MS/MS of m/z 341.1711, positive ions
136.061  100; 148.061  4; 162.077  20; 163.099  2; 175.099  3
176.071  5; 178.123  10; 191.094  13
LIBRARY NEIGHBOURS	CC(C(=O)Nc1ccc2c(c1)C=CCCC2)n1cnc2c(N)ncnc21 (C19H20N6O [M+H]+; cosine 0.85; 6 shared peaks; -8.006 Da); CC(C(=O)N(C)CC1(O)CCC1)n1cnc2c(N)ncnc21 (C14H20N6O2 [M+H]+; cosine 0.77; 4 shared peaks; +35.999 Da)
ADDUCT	[M+H]+
FORMULA	C17H20N6O2
PRECURSOR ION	C17H21N6O2+
FRAGMENTS	178.123 C11H16NO+, 176.071 C10H10NO2+, 175.099 C11H13NO+, 162.077 C7H8N5+, 148.061 C6H6N5+, 136.061 C5H6N5+
SMILES	COc1c(C)ccc(NC(=O)C(C)n2cnc3c(N)ncnc32)c1C
INSTRUMENT	Orbitrap ID-X
COLLISION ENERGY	NCE 45%
